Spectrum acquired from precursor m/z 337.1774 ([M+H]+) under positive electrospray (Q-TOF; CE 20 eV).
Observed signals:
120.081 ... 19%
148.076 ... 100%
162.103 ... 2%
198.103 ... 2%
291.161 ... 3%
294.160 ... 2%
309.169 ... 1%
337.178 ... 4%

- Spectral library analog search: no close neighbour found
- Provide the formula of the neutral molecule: C18H20N6O
- Major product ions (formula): 148.076 C9H10NO+; 120.081 C8H10N+
- Structure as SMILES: Cc1ccc(NC(=O)CCCc2ccccn2)cc1-n1nnnc1C
